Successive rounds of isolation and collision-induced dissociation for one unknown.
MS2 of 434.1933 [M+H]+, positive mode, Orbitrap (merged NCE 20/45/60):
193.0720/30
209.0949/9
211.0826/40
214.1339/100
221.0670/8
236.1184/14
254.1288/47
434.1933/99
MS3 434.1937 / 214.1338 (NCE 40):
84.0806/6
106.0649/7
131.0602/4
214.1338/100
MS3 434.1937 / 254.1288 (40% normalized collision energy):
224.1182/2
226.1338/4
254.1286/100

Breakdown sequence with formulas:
C22H24N7O3+, minus C9H8N4O3 gives C13H16N3+
C22H24N7O3+, minus C7H8N4O2 gives C15H16N3O+
1. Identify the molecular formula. C22H23N7O3
2. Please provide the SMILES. Cn1c(=O)c2c(ncn2CC(=O)Nc2ccccc2-c2cn3c(n2)CCCC3)n(C)c1=O
